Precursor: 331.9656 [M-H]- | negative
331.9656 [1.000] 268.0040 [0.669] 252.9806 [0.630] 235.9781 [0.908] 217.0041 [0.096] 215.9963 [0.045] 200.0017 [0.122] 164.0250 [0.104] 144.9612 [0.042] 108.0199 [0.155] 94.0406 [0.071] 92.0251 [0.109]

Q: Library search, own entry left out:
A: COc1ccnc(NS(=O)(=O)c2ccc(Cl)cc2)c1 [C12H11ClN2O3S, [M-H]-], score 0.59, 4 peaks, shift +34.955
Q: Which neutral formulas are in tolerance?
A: C11H4N5O4PS (+2.1 ppm), C12H3F4NO4S (+3.0 ppm), C11H9Cl2N3O3S (-3.9 ppm); 40 CHNOPSFCl formulas within 5 ppm
Q: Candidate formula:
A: C11H9Cl2N3O3S
Q: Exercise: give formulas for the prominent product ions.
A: 108.0199 C4H2N3O-; 94.0406 C4H4N3-; 92.0251 C4H2N3-
Q: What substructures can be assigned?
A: methoxy, sulfonamide, benzene ring, aryl chloride
Q: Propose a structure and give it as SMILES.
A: Clc1cccc(S(=O)(=O)Nc2nccnc2OC)c1Cl
Q: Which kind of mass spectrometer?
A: Orbitrap ID-X
Q: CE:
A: NCE 15/20/60 merged
